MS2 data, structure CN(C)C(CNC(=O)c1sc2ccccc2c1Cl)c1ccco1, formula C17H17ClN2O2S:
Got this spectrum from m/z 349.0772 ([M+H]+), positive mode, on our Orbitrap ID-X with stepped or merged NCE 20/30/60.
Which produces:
95.013 3
136.039 6 C7H6NO2+
166.972 8 C8H4ClS+
194.967 100 C9H4ClOS+
235.993 2 C11H7ClNOS+
304.020 62 C15H11ClNO2S+
